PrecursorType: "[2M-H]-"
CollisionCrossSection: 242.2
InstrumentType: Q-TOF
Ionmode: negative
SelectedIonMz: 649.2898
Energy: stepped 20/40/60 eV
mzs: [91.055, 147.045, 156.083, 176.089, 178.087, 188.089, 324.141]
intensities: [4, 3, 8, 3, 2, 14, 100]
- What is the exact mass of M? 325.1489
- Give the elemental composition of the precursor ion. C34H41F4N2O6-
- Annotated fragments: 324.141 C17H20F2NO3-, 188.089 C9H12F2NO-, 176.089 C8H12F2NO-, 156.083 C8H11FNO-, 91.055 C7H7-
- Deduce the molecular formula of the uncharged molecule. C17H21F2NO3
- What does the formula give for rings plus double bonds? 7
- Candidate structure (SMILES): CN(C(=O)C1CCC(F)(F)CC1)C(Cc1ccccc1)C(=O)O
